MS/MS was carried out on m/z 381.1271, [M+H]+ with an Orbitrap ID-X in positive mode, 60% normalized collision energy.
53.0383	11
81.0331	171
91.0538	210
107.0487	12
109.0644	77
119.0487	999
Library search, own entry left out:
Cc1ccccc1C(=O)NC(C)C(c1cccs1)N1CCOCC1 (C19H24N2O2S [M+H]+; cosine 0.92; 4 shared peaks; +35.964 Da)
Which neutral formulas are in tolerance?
C21H20N2O3S (+0.9 ppm), C20H22ClFO4 (+2.0 ppm), C9H23F2N6O4PS (-2.4 ppm), C18H18F2N2O5 (+3.8 ppm); 71 CHNOPSFCl formulas within 5 ppm
Give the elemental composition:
C21H20N2O3S
Q: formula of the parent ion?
C21H21N2O3S+
Fragmentation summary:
119.0487 C8H7O+, 91.0538 C7H7+, 81.0331 C5H5O+
Which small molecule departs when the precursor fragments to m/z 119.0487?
C13H14N2O2S
2D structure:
Cc1ccccc1C(=O)Nc1sc2c(c1C(=O)NCc1ccco1)CCC2
